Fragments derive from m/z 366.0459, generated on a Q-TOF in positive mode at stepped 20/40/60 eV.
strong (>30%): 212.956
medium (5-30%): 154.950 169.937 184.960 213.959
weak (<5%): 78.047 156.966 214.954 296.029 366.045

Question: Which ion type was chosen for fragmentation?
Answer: [M+H]+
Question: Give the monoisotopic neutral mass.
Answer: 365.0375
Question: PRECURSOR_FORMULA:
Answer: C15H17BrN3O3+
Question: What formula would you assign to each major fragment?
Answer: 212.956 C8H6BrO2+; 184.960 C7H6BrO+; 154.950 C6H4Br+
Question: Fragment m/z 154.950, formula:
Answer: C6H4Br+
Question: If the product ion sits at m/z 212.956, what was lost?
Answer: C7H11N3O
Question: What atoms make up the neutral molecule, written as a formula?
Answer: C15H16BrN3O3
Question: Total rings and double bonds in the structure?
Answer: 9
Question: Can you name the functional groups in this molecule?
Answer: amide; methoxy; benzene ring; piperidine; aryl bromide
Question: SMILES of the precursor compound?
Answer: COc1ccc(C(=O)N2CCCCC2c2ncon2)cc1Br
